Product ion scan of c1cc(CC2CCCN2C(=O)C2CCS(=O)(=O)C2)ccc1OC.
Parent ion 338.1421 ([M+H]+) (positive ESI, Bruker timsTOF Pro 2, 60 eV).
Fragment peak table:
160.088|0.05 [C11H12O+]; 147.080|0.07 [C10H11O+]; 147.012|0.03 [C5H7O3S+]; 146.073|0.04 [C10H10O+]; 145.065|0.05 [C10H9O+]; 132.057|0.02 [C9H8O+]; 131.049|0.02 [C9H7O+]; 129.001|0.08 [C5H5O2S+]; 128.061|0.02 [C10H8+]; 121.065|1.00 [C8H9O+]; 117.070|0.04 [C9H9+]; 115.055|0.03 [C9H7+]; 107.050|0.02 [C7H7O+]; 106.041|0.02 [C7H6O+]; 91.054|0.18 [C7H7+]; 85.011|0.05; 84.081|0.02 [C5H10N+]; 78.047|0.10 [C6H6+]; 77.039|0.12 [C6H5+]
